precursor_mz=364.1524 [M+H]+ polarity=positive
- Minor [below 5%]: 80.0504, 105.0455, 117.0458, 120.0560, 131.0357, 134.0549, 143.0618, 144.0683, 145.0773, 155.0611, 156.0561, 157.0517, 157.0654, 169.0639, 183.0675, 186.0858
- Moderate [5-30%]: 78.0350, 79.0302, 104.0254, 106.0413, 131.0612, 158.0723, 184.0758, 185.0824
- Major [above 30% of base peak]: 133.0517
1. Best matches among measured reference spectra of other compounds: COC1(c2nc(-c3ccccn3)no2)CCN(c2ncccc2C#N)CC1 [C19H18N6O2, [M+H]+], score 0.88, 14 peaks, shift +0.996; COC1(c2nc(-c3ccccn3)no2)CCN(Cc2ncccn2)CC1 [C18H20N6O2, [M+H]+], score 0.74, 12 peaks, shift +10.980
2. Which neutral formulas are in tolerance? C11H22F4N5O2P (+1.1 ppm), C18H17N7O2 (+2.1 ppm), C10H27ClN5O5P (+3.6 ppm), C13H23FN5O4P (-5.6 ppm), C12H22ClN7O4 (+8.1 ppm); 81 CHNOPSFCl formulas within 10 ppm
3. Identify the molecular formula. C18H17N7O2
4. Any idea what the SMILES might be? COC1(c2nc(-c3ccccn3)no2)CCN(c2nccnc2C#N)CC1
5. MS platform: Bruker timsTOF Pro 2
6. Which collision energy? 60 eV
7. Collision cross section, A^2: 179.8
